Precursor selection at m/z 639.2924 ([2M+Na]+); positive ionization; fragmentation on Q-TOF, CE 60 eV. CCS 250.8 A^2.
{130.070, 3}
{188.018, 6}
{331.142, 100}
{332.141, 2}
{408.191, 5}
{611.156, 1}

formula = C19H20N2O2
precursor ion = C38H40N4NaO4+
fragments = 331.142 C19H20N2NaO2+
